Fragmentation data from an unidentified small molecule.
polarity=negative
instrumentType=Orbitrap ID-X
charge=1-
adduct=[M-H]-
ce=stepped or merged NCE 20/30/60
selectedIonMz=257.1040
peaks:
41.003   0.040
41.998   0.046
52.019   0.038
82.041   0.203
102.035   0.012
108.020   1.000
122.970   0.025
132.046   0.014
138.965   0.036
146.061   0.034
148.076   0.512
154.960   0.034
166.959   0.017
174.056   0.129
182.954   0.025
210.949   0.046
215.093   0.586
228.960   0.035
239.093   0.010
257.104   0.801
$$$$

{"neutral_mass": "258.1117", "precursor_ion": "C13H13N4O2-", "fragments": "215.093 C11H11N4O-; 174.056 C10H8NO2-; 148.076 C9H10NO-; 108.020 C4H2N3O-; 82.041 C3H4N3-", "neutral_losses": "C2H2O (ketene) to 215.093", "diagnostic_ions": "41.998 = cyanate", "formula": "C13H14N4O2", "rdbe": "9", "groups": "amide; benzene ring; pyrazole", "smiles": "CC(=O)NC(C(=O)Nc1ccn[nH]1)c1ccccc1"}
